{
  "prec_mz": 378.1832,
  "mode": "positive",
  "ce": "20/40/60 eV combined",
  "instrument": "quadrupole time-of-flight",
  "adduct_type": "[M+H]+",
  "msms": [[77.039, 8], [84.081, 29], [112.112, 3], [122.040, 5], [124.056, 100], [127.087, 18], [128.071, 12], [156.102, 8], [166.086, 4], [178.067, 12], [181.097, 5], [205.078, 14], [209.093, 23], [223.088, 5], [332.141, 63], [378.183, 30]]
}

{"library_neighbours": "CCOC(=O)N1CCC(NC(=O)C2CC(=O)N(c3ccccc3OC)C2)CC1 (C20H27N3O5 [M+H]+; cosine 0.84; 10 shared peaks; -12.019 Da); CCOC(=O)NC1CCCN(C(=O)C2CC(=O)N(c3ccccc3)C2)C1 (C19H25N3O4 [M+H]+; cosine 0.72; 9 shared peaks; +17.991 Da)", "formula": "C19H24FN3O4", "neutral_losses": "C2H6O (ethanol) to 332.141", "diagnostic_ions": "84.081 = tetrahydropyridinium (piperidine type), 77.039 = phenyl", "smiles": "C1C(C(=O)NC2CCN(C(=O)OCC)CC2)CC(=O)N1c1ccccc1F"}
